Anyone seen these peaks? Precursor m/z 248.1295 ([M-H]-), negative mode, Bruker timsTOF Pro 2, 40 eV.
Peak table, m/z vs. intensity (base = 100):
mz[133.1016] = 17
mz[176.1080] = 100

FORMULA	C14H19NO3
PRECURSOR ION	C14H18NO3-
FRAGMENTS	176.1080 C11H14NO-, 133.1016 C10H13-
GROUPS	carboxylic acid, amide, benzene ring
SMILES	CC(C)(C)c1ccc(C(=O)NCCC(=O)O)cc1
